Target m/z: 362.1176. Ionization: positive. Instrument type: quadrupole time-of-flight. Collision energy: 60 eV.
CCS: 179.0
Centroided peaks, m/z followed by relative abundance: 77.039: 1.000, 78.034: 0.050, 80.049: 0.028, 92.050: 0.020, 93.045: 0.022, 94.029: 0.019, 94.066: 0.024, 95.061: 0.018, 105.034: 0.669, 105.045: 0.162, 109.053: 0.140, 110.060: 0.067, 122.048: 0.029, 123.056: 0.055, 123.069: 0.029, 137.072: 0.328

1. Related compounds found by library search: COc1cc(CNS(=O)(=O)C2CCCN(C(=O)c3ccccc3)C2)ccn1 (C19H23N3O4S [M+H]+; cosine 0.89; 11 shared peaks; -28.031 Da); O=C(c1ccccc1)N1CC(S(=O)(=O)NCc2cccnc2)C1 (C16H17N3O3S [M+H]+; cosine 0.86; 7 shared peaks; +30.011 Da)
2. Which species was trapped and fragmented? [M+H]+
3. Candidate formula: C17H19N3O4S
4. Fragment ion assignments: 137.072 C7H9N2O+, 109.053 C6H7NO+, 105.045 C6H5N2+, 105.034 C7H5O+, 77.039 C6H5+
5. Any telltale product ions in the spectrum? 105.034 = benzoyl, 77.039 = phenyl
6. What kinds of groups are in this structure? amide; methoxy; sulfonamide; benzene ring; pyridine
7. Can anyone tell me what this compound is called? 1-benzoyl-N-[(2-methoxypyridin-4-yl)methyl]azetidine-3-sulfonamide
8. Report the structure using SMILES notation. COc1cc(CNS(=O)(=O)C2CN(C(=O)c3ccccc3)C2)ccn1
